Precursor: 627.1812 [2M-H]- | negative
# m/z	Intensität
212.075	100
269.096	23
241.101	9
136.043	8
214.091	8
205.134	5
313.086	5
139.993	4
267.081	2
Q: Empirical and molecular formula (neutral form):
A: C13H18N2O5S
Q: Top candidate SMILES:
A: CC(C)(C)NS(=O)(=O)c1ccc(C(=O)NCC(=O)O)cc1
Q: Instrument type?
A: Bruker timsTOF Pro 2
Q: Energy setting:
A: 60 eV
Q: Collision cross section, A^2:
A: 241.9
